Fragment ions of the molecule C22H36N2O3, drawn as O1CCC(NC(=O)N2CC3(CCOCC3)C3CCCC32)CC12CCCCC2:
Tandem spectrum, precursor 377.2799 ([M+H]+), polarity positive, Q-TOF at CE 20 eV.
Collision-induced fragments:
| m/z | rel. int. |
|---|---|
| 377.281 | 100 |
| 225.161 | 80 |
| 281.187 | 13 |
| 208.134 | 9 |
| 153.128 | 6 |
Ion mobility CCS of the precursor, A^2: 195.3
